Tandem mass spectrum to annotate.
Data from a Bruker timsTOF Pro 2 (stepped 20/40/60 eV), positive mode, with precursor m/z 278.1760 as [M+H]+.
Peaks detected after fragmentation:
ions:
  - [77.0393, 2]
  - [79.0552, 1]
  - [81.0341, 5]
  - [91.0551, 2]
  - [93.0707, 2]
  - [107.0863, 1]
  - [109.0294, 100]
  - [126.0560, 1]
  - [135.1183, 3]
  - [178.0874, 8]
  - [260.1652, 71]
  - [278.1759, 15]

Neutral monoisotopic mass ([M+H]+): 278.1760 - 1.0073 = 277.1687 Da
Only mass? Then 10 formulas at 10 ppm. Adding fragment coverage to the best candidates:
C16H23NO3 +3.4 ppm, 100%
C11H24ClN5O +6.4 ppm, 92%
C9H20FN7O2 +8.9 ppm, 47%
best_formula=C16H23NO3 ppm_error=+3.4 rdbe=6
My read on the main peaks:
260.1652 C16H22NO2+, loss of water (H2O)
178.0874 C10H12NO2+, loss of C6H12O
135.1183 C10H15+, loss of C6H9NO3
109.0294 C6H5O2+, loss of C10H19NO
81.0341 C5H5O+, loss of C11H19NO2
Each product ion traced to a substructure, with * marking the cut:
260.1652 *C1CCCCC1C1CCCN1C(=O)c1coc(C)c1
178.0874 *C1CCCN1C(=O)c1coc(C)c1
109.0294 *C(=O)c1coc(C)c1
81.0341 *c1coc(C)c1
Solution: 2-[1-(5-methylfuran-3-carbonyl)pyrrolidin-2-yl]cyclohexan-1-ol (C16H23NO3), SMILES Cc1cc(C(=O)N2CCCC2C2CCCCC2O)co1.
